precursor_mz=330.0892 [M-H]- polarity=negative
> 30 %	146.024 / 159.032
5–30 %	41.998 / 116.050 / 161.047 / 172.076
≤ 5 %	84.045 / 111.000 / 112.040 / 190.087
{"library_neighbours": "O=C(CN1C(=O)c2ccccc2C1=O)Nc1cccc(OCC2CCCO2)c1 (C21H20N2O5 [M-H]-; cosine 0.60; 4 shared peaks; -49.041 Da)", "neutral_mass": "331.0975", "formula": "C18H18ClNO3", "fragments": "172.076 C11H10NO-, 161.047 C9H7NO2-, 146.024 C8H4NO2-, 116.050 C8H6N-, 41.998 CNO-", "smiles": "CCC(CO)NC(=O)c1ccccc1C(=O)c1ccc(Cl)cc1", "instrument": "Orbitrap ID-X", "collision_energy": "60% (normalized)"}
